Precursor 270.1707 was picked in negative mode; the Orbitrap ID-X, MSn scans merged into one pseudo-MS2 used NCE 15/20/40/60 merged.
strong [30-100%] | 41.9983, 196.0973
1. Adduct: [M-H]-
2. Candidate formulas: C14H25NO4 (-1.4 ppm), C15H26FNS (+3.6 ppm), C7H22FN7O3 (+4.3 ppm)
3. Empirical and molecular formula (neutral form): C14H25NO4
4. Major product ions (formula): 196.0973 C10H14NO3-, 41.9983 CNO-
5. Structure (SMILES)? CC(C)(C)OC(=O)NC(CC(=O)O)C1CCCCC1
